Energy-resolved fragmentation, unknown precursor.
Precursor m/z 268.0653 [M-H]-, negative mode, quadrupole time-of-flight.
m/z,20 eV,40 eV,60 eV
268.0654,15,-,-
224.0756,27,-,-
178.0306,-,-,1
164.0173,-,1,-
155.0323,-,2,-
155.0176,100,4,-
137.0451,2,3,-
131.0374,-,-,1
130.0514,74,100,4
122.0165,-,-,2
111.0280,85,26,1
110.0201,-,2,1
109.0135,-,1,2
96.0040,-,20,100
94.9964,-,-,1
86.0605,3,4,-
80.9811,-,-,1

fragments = 224.0756 C11H14NO2S-, 130.0514 C5H8NO3-, 111.0280 C6H7S-, 96.0040 C5H4S-
formula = C12H15NO4S
smiles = c1ccsc1C(C)C(=O)N1CCOCC1C(=O)O
